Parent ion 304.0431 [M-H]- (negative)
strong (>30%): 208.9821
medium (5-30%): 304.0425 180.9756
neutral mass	305.0502
candidate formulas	C13H12ClN5S (+0.6 ppm), C8H17FNO6PS (+1.8 ppm), C13H6F3N5O (-6.8 ppm), C15H10ClF2N3 (-9.0 ppm); 63 CHNOPSFCl formulas within 10 ppm
formula	C13H12ClN5S
rdbe	10
smiles	c1(-c2nnc(SCc3nccn3C)[nH]2)ccc(Cl)cc1
name	3-(4-chlorophenyl)-5-{[(1-methyl-1H-imidazol-2-yl)methyl]sulfanyl}-4H-1,2,4-triazole
instrument	Bruker timsTOF Pro 2
collision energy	20/40/60 eV combined
ccs	170.6
